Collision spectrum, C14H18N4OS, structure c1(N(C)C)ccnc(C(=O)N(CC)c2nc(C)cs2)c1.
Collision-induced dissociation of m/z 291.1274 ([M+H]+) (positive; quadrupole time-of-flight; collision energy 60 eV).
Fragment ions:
+++ (>30%): [106.0530 [C6H6N2+] / 121.0765 [C7H9N2+] / 79.0425 [C5H5N+]]
++ (5-30%): [94.0658 / 95.0617 / 105.0454 [C6H5N2+] / 93.0577 / 81.0577]
